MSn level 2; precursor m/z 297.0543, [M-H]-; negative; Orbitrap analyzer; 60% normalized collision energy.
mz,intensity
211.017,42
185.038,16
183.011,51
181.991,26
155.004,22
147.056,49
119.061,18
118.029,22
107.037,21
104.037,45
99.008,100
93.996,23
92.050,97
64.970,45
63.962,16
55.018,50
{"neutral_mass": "298.0623", "precursor_ion": "C12H13N2O5S-", "fragments": "211.017 C8H7N2O3S-; 181.991 C7H4NO3S-; 155.004 C6H5NO2S-; 99.008 C4H3O3-; 93.996 CH4NO2S-; 92.050 C6H6N-; 64.970 HO2S-; 55.018 C3H3O-", "formula": "C12H14N2O5S", "smiles": "CNS(=O)(=O)c1ccc(N2CC(C(=O)O)CC2=O)cc1"}
